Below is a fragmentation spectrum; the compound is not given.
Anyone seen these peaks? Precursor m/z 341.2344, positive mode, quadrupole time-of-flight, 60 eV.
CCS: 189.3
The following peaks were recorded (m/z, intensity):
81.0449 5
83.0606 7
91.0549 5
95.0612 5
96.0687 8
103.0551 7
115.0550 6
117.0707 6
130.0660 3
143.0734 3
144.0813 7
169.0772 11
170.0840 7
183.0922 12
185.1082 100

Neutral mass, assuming [M+H]+: 341.2344 - 1.0073 = 340.2271 Da.
We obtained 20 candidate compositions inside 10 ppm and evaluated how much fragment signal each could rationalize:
C17H29FN4O2 -1.0 ppm, 24%
C20H28N4O +2.4 ppm, 100%
C10H26F2N10O +3.6 ppm, 75%
C13H25FN10 +6.9 ppm, 36%
Formula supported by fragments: C20H28N4O, +2.4 ppm, RDBE 9.
Taking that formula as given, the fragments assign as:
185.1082 C12H13N2+, loss of C8H16N2O
183.0922 C12H11N2+, loss of C8H18N2O
170.0840 C11H10N2+, loss of C9H19N2O
169.0772 C11H9N2+, loss of C9H20N2O
96.0687 C5H8N2+, loss of C15H21N2O
Taken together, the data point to Cn1ccnc1CC(NC(=O)N1CC(C)(C)C1(C)C)c1ccccc1 (C20H28N4O).
